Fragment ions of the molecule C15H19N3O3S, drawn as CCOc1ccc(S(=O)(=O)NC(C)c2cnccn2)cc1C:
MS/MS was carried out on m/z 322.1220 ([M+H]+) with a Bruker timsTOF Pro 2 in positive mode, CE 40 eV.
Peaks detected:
199.043 (84), 163.087 (121), 151.076 (106), 135.081 (538), 123.045 (302), 115.055 (134), 107.061 (999), 106.042 (142), 105.071 (174), 91.055 (762), 79.054 (308), 77.039 (128)
CCS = 177.8
